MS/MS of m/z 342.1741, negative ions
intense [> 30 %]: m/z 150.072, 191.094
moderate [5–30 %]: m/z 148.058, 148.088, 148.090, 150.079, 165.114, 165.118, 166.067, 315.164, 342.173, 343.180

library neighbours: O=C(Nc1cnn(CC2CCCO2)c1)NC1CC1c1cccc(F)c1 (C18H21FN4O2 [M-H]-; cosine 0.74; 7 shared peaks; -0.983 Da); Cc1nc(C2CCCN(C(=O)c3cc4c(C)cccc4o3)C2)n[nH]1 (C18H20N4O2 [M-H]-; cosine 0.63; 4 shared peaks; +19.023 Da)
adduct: [M-H]-
formula: C18H22FN5O
fragments: 315.164 C17H20FN4O-; 191.094 C9H11N4O-; 166.067 C9H9FNO-; 165.114 C8H13N4-; 150.079 C6H8N5-; 150.072 C9H9FN-; 148.088 C8H10N3-; 148.058 C9H7FN-
neutral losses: CHN (hydrogen cyanide) to 315.164
rdbe: 10
smiles: CCc1nc2n(n1)CC(NC(=O)NC1CC1c1cccc(F)c1)CC2
instrument: Bruker timsTOF Pro 2
collision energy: 20 eV
ccs: 187.9
